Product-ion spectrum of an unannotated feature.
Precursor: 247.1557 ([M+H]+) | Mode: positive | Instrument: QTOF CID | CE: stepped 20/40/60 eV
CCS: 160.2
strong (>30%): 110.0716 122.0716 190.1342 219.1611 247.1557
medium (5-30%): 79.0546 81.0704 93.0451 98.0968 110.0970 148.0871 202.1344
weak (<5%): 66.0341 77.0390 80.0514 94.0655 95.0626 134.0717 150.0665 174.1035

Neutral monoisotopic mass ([M+H]+): 247.1557 - 1.0073 = 246.1484 Da
Tolerance 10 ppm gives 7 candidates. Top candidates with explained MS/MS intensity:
C13H18N4O +1.5 ppm, 98%
C10H19FN4O2 -3.2 ppm, 26%
C11H23N2O2P -5.2 ppm, 16%
C12H23ClN2O -6.0 ppm, 11%
Top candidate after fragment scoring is C13H18N4O at +1.5 ppm with RDBE 7.
Fragment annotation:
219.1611 C12H19N4+, loss of carbon monoxide (CO)
190.1342 C11H16N3+, loss of C2H3NO
122.0716 C6H8N3+, loss of C7H11NO
110.0716 C5H8N3+, loss of C8H11NO
81.0704 C6H9+, loss of C7H10N4O
Fragment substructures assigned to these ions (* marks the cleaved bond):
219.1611 *CN(c1nccc(C)n1)C1CCCCC1N*
190.1342 *C1CCCCC1N(*)c1nccc(C)n1
122.0716 *CN(*)c1nccc(C)n1
110.0716 *N(*)c1nccc(C)n1
Best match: Cc1ccnc(N2CC(=O)NC3CCCCC32)n1 [C13H18N4O]
